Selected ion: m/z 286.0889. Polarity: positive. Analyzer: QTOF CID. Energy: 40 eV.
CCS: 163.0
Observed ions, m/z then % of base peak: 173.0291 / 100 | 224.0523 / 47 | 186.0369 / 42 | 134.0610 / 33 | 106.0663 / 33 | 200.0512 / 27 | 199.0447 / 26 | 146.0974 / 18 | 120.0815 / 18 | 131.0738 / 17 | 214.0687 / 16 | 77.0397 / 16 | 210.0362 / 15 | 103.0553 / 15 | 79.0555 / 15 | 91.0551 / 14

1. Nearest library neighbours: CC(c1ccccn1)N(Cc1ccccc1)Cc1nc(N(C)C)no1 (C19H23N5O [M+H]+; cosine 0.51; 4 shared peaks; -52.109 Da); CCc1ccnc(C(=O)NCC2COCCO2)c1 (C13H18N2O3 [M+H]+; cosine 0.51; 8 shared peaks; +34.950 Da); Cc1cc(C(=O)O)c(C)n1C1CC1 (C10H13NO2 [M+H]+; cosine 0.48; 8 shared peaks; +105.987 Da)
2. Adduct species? [M+H]+
3. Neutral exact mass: 285.0813
4. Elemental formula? C13H13F2NO4
5. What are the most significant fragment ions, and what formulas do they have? 224.0523 C11H8F2NO2+; 214.0687 C10H10F2NO2+; 210.0362 C10H6F2NO2+; 199.0447 C9H7F2NO2+; 186.0369 C8H6F2NO2+; 173.0291 C7H5F2NO2+
6. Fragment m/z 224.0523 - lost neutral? C2H6O2
7. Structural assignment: C=CCOC(C)C(=O)Nc1ccc2c(c1)OC(F)(F)O2
